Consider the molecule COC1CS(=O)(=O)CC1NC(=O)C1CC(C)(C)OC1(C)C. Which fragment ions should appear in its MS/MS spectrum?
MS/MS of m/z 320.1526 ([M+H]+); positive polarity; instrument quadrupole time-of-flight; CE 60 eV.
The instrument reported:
81.0698 999 C6H9+
69.0695 616 C5H9+
109.1011 560 C8H13+
79.0539 488 C6H7+
67.0532 472 C5H7+
91.0545 334 C7H7+
93.0701 252 C7H9+
95.0855 190 C7H11+
77.0394 153 C6H5+
96.0421 142
68.0492 124 C4H6N+
114.0555 104 C5H8NO2+
79.0602 100
107.0834 97
124.0775 92
149.0229 79
